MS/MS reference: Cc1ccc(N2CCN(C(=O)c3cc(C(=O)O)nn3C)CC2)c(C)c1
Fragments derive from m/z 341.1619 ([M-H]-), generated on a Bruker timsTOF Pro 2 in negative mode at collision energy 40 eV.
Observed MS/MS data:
81.047 999 C4H5N2-
150.067 294 C7H8N3O-
107.062 143
123.056 104
120.081 63 C8H10N-
95.025 47 C4H3N2O-
130.066 33 C9H8N-
